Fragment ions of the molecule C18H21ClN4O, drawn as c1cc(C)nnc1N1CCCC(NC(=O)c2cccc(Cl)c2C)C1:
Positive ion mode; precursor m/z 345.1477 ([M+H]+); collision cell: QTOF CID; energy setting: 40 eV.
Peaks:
153.010 1000,
176.119 483,
125.016 267,
122.072 166,
148.087 134,
236.084 45,
194.130 38,
110.072 31
CCS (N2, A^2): 182.9
